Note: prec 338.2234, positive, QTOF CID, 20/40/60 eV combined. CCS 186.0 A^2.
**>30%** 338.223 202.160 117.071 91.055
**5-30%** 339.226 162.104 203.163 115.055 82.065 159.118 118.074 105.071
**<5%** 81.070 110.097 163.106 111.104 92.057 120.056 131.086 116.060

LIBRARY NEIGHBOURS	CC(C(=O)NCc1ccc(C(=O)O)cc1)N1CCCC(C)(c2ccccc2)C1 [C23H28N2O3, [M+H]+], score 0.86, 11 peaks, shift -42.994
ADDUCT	[M+H]+
CANDIDATE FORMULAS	C21H27N3O (+2.1 ppm), C14H24FN9 (+6.7 ppm), C14H32N3O4P (+9.1 ppm); 17 CHNOPSFCl formulas within 10 ppm
FORMULA	C21H27N3O
FRAGMENTS	202.160 C14H20N+, 162.104 C9H12N3+, 159.118 C12H15+, 117.071 C9H9+, 115.055 C9H7+, 105.071 C8H9+, 91.055 C7H7+, 82.065 C5H8N+
GROUPS	amide; tertiary amine; benzene ring; pyridine; piperidine
SMILES	CCC1CN(CC(=O)NCc2cccnc2)CCC1c1ccccc1
